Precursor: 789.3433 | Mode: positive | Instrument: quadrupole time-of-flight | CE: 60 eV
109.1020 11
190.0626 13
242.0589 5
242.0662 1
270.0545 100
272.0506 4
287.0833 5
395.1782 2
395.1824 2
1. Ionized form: [2M+H]+
2. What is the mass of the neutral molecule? 394.1675
3. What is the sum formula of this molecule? C18H26N4O4S
4. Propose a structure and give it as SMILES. C(C(=O)NCCC1=CCCCC1)n1cnc2c(c1=O)CCN(S(C)(=O)=O)C2
